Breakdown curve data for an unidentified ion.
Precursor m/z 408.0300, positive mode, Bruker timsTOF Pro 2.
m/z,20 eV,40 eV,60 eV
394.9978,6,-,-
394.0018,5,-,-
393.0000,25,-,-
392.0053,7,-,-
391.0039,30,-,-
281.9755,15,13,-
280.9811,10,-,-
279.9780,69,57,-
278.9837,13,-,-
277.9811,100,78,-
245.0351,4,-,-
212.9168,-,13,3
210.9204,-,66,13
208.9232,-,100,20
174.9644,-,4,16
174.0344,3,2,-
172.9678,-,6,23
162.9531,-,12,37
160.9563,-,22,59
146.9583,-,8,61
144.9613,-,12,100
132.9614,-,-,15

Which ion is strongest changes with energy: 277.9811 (C10H10Cl2NO2S+) at the low end, 144.9613 (C6H3Cl2+) at the high end.
Adduct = [M+NH4]+
Fragments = 391.0039 C13H13Cl2N4O4S+; 277.9811 C10H10Cl2NO2S+; 208.9232 C6H3Cl2O2S+; 144.9613 C6H3Cl2+
Formula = C13H12Cl2N4O4S
Smiles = NC(=O)c1noc(C2CCCN2S(=O)(=O)c2c(Cl)cccc2Cl)n1
